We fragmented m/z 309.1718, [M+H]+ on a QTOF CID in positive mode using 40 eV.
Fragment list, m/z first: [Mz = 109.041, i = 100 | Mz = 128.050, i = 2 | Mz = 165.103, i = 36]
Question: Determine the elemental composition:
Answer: C18H20N4O
Question: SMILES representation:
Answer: Cc1c(C(=O)Nc2nccc3ccccc23)cnn1CC(C)C
